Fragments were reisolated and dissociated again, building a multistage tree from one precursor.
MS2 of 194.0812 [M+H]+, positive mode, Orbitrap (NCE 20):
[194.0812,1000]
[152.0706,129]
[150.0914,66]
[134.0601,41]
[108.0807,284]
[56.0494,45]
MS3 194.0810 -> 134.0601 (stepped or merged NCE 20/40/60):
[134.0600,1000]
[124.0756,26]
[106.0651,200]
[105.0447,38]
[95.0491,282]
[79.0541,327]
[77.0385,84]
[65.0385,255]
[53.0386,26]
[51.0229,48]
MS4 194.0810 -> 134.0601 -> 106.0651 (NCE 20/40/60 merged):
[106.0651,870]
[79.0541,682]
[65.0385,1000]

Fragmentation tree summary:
C10H12NO3+ -(C2H4O2)-> C8H8NO+ -(CO)-> C7H8N+
{"formula": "C10H11NO3", "smiles": "CC(=O)N(C)c1ccc(C(=O)O)cc1"}
